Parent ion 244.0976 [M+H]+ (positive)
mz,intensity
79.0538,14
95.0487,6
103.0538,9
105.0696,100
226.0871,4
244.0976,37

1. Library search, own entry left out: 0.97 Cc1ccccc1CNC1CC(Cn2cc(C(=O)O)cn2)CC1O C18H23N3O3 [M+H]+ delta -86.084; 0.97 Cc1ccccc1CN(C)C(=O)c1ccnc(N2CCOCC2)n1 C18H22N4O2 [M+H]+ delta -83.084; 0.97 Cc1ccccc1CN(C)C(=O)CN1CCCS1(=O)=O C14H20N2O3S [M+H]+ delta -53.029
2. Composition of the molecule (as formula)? C14H13NO3
3. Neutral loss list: H2O (water) to 226.0871
4. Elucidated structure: Cc1cccc(Cn2cccc(C(=O)O)c2=O)c1
5. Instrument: Orbitrap ID-X
6. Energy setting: stepped or merged NCE 20/30/60
